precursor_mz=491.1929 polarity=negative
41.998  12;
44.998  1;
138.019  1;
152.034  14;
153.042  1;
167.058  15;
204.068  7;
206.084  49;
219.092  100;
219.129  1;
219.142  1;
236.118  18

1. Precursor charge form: [M+HCOO]-
2. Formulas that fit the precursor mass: C25H34O3S2 (-0.5 ppm), C25H26N4O4 (-1.6 ppm), C13H29F2N8O5P (-4.4 ppm); 92 CHNOPSFCl formulas within 5 ppm
3. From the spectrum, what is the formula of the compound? C25H26N4O4
4. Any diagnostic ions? 41.998 = cyanate
5. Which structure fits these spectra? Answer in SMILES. COc1cc(NC(=O)NCC(c2cccnc2)c2c[nH]c3ccccc23)cc(OC)c1OC
6. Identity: 1-[2-(1H-INDOL-3-YL)-2-(PYRIDIN-3-YL)ETHYL]-3-(3,4,5-TRIMETHOXYPHENYL)UREA
7. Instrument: Orbitrap ID-X
8. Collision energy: 60% (normalized)
